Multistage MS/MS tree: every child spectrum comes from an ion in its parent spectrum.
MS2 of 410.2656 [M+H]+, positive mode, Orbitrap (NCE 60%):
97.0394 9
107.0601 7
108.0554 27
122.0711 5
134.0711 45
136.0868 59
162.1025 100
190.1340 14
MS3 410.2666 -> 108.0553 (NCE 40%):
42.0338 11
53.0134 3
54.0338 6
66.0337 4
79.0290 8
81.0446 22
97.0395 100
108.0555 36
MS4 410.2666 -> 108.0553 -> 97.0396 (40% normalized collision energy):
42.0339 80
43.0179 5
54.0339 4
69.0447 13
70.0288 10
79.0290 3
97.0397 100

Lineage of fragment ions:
C22H32N7O+ -(C17H26N4O)-> C5H6N3+
1. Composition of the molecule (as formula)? C22H31N7O
2. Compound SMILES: N(C)(C(=O)C1CCCN(c2ncccn2)C1)C1CCN(c2cc(C)nc(C)n2)CC1
